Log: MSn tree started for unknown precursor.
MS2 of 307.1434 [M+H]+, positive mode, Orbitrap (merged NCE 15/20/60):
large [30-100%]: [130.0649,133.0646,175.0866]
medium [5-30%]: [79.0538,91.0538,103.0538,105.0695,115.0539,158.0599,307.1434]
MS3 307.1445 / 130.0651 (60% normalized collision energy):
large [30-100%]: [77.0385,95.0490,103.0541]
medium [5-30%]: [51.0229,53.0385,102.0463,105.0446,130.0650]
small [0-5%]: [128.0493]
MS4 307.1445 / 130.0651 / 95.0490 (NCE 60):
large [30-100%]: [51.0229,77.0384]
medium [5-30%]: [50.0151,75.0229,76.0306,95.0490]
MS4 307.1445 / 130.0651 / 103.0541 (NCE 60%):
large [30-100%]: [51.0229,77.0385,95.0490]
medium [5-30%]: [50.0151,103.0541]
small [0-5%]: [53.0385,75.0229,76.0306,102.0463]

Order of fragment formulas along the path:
C19H19N2O2+, minus C10H11NO2 gives C9H8N+, minus CHN gives C8H7+
FORMULA	C19H18N2O2
SMILES	N(C(=O)Cc1c[nH]c2ccccc12)C1c2ccccc2CC1O
